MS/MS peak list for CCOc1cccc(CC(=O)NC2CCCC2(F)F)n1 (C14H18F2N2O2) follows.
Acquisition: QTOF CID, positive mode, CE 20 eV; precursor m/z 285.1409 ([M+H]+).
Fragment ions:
strong (>30%): 136.0761 [C8H10NO+] 164.0708 [C9H10NO2+] 285.1413 [C14H19F2N2O2+]
medium (5-30%): 257.1102 [C12H15F2N2O2+] 267.1305 [C14H17F2N2O+]
weak (<5%): 108.0447 [C6H6NO+] 136.0393 [C7H6NO2+]
